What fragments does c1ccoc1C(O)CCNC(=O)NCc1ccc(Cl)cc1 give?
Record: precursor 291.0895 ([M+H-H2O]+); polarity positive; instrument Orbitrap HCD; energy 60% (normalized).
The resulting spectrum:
mz <- c(125.0147, 107.0487, 105.0443, 95.0487, 81.0332, 79.0538, 77.0382, 56.0492)
intensity <- c(44, 57, 11, 28, 5, 100, 4, 7)
ion <- c("C7H6Cl+", "C7H7O+", NA, "C6H7O+", "C5H5O+", "C6H7+", "C6H5+", "C3H6N+")
